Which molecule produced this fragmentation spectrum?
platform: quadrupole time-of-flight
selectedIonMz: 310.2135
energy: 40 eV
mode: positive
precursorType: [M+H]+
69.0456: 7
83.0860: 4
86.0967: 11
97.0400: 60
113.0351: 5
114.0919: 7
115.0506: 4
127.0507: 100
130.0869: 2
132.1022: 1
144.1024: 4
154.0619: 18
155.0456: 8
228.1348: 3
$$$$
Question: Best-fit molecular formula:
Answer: C16H27N3O3
Question: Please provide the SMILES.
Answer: Cc1noc(COCC(=O)N(CC(C)C)C2CCCCC2)n1
